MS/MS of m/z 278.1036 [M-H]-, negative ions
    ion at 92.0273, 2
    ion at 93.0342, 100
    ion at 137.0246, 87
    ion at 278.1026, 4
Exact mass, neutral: 279.1107. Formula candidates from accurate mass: C14H17NO5 (+0.7 ppm), C7H14F5N5O (-3.5 ppm), C9H18ClN5O3 (+3.8 ppm), C12H14FN5O2 (-8.2 ppm), C18H17NS (+9.7 ppm); 18 CHNOPSFCl formulas within 10 ppm. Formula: C14H17NO5. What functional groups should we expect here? carboxylic acid; amide; alcohol; benzene ring. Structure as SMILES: O=C(O)c1ccc(OCCNC(=O)C2CC(O)C2)cc1. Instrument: Bruker timsTOF Pro 2. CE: stepped 20/40/60 eV. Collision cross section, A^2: 174.0.
